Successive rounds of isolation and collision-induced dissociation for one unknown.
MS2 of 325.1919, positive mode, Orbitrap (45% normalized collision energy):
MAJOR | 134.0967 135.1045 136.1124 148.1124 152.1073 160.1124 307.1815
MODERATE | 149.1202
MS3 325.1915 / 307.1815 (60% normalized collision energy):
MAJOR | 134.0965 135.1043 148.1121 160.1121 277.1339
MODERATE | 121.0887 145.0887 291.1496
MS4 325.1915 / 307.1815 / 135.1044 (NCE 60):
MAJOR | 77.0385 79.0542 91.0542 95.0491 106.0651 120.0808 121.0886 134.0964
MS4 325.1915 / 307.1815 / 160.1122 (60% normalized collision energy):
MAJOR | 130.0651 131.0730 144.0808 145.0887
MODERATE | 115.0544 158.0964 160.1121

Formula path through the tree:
C20H25N2O2+, minus H2O gives C20H23N2O+, minus C11H10NO gives C9H13N+
C20H25N2O2+, minus H2O gives C20H23N2O+, minus C9H9NO gives C11H14N+
Q: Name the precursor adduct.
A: [M]+
Q: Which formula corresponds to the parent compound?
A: C20H25N2O2+
Q: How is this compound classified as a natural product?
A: Alkaloids / Tryptophan alkaloids
Q: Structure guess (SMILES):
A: CC=C1C[N+]2(C)C3CC1C(CO)C2Cc1c3[nH]c2ccc(O)cc12
Q: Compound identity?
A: Spegatrine
